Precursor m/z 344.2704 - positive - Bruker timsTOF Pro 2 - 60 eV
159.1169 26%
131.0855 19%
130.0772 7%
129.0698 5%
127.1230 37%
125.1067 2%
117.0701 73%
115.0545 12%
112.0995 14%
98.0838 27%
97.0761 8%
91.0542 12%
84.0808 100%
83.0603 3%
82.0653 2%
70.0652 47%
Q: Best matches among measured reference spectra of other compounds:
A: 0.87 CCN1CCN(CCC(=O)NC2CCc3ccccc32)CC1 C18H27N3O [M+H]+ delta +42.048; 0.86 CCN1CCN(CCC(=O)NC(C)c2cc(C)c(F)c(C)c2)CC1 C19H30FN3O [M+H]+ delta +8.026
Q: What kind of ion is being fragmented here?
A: [M+H]+
Q: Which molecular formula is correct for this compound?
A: C21H33N3O
Q: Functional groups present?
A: amide, tertiary amine, benzene ring, piperazine
Q: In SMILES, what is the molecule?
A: CCN1CCN(CCC(=O)NC(C)c2ccc3c(c2)CCCC3)CC1
Q: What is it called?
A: 3-(4-ethylpiperazin-1-yl)-N-[1-(5,6,7,8-tetrahydronaphthalen-2-yl)ethyl]propanamide
